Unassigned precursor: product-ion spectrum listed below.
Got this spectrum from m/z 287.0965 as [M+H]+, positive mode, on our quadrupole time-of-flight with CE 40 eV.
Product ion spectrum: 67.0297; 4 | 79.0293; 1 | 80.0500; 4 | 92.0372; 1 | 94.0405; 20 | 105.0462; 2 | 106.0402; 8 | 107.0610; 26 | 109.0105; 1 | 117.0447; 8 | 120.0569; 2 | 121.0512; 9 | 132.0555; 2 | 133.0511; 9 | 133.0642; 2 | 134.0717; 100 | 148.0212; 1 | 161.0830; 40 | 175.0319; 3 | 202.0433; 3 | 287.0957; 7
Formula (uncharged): C14H14N4OS
SMILES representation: CC1CN(c2cc(C#N)ncn2)CC(c2ccsc2)O1
